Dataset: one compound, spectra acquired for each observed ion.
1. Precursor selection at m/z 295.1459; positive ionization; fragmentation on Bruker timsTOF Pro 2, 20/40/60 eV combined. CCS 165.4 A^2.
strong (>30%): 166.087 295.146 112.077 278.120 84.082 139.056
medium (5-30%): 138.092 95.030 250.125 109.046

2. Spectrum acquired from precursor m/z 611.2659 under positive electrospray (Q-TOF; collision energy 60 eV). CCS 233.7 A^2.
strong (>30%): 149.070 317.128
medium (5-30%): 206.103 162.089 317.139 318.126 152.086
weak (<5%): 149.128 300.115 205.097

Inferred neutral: 294.1386 from 295.1459 as [M+H]+, 294.1383 from 611.2659 as [2M+Na]+
Formula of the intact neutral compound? C15H19FN2O3
Assign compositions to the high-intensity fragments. from the [M+H]+ precursor, 278.120 C15H17FNO3+, 139.056 C8H8FO+, 112.077 C6H10NO+, 95.030 C6H4F+, 84.082 C5H10N+
What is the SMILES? CC(Oc1ccc(F)cc1)C(=O)N1CCCC(C(N)=O)C1
